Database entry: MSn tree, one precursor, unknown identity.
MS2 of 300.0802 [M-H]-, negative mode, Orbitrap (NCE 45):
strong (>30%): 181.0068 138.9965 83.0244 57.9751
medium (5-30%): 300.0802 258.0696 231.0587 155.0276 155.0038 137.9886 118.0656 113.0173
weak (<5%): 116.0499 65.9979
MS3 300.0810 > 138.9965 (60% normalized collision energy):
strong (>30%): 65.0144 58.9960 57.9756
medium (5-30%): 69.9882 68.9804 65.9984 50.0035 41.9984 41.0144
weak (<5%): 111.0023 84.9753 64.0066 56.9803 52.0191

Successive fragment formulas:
C15H14N3O2S- -(C10H11NO)-> C5H3N2OS-
Q: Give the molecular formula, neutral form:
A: C15H15N3O2S
Q: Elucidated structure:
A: CC(=O)Nc1nc(CC(=O)N2CCc3ccccc32)cs1
